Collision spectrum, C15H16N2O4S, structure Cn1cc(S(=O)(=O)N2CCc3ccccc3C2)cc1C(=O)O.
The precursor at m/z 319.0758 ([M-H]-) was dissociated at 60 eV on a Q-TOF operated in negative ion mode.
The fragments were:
63.962 29 O2S-
78.034 100 C5H4N-
79.043 20 C5H5N-
80.050 25 C5H6N-
94.029 29 C5H4NO-
96.999 3 C4H3NS-
141.997 56 C5H4NO2S-
144.012 9 C5H6NO2S-
Collision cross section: 188.0
